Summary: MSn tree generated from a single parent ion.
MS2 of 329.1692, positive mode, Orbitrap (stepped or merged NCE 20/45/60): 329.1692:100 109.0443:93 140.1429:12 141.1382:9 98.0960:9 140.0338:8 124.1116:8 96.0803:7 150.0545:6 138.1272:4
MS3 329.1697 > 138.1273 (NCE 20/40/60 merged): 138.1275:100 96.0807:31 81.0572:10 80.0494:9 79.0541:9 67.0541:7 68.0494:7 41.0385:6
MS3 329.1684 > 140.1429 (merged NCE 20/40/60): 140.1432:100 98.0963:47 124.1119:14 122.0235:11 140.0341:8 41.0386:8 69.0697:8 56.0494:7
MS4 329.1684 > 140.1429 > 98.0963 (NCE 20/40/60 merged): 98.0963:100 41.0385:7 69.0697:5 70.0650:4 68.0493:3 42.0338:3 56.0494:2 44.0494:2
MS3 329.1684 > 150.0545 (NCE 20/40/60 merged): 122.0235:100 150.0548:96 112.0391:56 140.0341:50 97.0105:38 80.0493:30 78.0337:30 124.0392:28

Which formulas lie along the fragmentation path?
C16H26FN2O2S+ -(C7H10FNO2S)-> C9H16N+
C16H26FN2O2S+ -(C7H8FNO2S)-> C9H18N+ -(C3H6)-> C6H12N+
{"adduct": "[M+H]+", "formula": "C16H25FN2O2S", "smiles": "C1CN(C(C)C)CCC1CNS(=O)(=O)Cc1ccc(F)cc1"}
